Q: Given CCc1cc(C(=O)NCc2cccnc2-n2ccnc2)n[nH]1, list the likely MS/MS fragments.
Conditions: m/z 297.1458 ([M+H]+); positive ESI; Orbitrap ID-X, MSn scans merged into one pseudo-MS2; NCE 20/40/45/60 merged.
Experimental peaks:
msms = {53.0386: 6, 80.0494: (9, "C5H6N+"), 104.0494: 12, 108.0444: (13, "C6H6NO+"), 117.0446: (8, "C7H5N2+"), 123.0552: (8, "C6H7N2O+"), 131.0603: 38, 141.0658: 27, 157.0634: (6, "C9H7N3+"), 158.0712: (100, "C9H8N3+"), 175.0980: (25, "C9H11N4+"), 297.1458: (40, "C15H17N6O+")}
